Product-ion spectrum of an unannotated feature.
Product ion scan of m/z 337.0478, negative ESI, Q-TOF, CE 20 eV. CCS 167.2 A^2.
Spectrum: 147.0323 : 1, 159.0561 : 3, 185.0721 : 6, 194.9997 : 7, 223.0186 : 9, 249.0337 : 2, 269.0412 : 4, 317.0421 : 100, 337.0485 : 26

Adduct [M-H]- -> M = 337.0478 + 1.0073 = 338.0551 Da
formula_candidates=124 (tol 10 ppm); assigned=C12H13F3N2O4S; error=+0.8 ppm; rdbe=6
Explaining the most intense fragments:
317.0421 C12H11F2N2O4S-, loss of hydrogen fluoride (FH)
223.0186 C9H7N2O3S-, loss of C3H5F3O
Structure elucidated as CC(=O)Nc1ccc(S(=O)(=O)N2CC(OC(F)F)C2)cc1F; its formula is C12H13F3N2O4S.
